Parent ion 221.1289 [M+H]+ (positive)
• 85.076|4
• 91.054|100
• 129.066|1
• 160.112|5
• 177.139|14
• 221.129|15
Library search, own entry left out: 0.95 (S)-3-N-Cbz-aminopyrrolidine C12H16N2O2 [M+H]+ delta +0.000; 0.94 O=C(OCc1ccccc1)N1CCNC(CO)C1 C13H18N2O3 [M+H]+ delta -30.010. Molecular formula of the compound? C12H16N2O2. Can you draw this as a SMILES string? NC1CCN(C(=O)OCc2ccccc2)C1. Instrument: Orbitrap ID-X. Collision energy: NCE 15%.
